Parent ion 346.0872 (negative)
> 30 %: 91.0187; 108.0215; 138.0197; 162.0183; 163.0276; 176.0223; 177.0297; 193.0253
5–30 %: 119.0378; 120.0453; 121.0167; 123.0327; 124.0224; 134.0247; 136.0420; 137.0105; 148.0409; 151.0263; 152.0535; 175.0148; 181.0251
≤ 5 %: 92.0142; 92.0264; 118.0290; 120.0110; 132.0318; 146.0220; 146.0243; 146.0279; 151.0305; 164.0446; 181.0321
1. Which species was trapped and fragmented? [M-H]-
2. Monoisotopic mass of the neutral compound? 347.0940
3. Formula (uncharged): C16H17N3O4S
4. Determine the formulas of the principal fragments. 193.0253 C8H5N2O4-, 177.0297 C8H5N2O3-, 176.0223 C8H4N2O3-
5. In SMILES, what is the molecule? O=C(NCCc1nc2c(s1)CCCC2)c1ccc([N+](=O)[O-])c(O)c1
6. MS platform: Bruker timsTOF Pro 2
7. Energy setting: 60 eV
8. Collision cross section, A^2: 180.6
